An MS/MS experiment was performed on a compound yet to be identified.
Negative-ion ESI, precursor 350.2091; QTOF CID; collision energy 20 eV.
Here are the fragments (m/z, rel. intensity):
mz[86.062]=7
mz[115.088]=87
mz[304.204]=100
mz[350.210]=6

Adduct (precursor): [M+HCOO]-. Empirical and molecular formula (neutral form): C17H27N3O2. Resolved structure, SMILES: CC(NC(=O)NCC(C)(C)C(N)=O)C(C)(C)c1ccccc1.
